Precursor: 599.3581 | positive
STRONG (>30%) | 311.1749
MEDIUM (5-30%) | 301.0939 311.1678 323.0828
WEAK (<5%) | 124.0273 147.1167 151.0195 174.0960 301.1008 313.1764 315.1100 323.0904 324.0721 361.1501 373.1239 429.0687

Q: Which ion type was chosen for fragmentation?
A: [2M+Na]+
Q: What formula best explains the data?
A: C17H24N2O2
Q: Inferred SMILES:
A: Cc1ccccc1C1(CNC(=O)NCC2(O)CCC2)CC1
Q: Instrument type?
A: Bruker timsTOF Pro 2
Q: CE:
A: 20/40/60 eV combined
Q: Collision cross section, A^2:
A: 239.6
